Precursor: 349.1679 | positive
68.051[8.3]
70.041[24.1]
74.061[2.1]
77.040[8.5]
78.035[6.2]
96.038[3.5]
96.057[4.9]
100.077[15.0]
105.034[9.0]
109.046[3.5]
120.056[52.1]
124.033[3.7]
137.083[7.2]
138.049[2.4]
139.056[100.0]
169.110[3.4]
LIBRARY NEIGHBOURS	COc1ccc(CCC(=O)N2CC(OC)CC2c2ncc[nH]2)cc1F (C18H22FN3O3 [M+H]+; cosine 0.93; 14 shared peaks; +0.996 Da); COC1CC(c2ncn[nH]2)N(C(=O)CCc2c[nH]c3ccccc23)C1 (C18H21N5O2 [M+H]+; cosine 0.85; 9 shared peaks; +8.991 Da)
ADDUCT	[M+H]+
CANDIDATE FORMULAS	C17H21FN4O3 (+2.5 ppm), C12H27F2N2O5P (-5.6 ppm), C14H25FN4O3S (-7.2 ppm), C14H22F6N2O (-8.6 ppm), C15H20F4N4O (+9.5 ppm); 58 CHNOPSFCl formulas within 10 ppm
FORMULA	C17H21FN4O3
DIAGNOSTIC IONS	109.046 = fluorobenzyl
GROUPS	amide, methoxy, benzene ring, pyrrolidine, aryl fluoride
SMILES	COc1ccc(CCC(=O)N2CC(OC)CC2c2ncn[nH]2)cc1F
INSTRUMENT	Bruker timsTOF Pro 2
COLLISION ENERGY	60 eV
CCS	172.6
